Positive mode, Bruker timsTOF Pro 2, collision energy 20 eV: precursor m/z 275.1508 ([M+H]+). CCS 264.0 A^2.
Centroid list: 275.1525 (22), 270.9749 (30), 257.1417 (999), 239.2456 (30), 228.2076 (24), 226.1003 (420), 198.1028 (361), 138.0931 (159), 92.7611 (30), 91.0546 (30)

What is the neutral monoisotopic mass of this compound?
274.1430
Formula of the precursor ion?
C14H19N4O2+
Elemental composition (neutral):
C14H18N4O2
Structural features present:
amide; alcohol; aniline nitrogen; nitrile; pyridine; piperidine
Predicted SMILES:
CNC(=O)CC1(O)CCCN(c2ncccc2C#N)C1
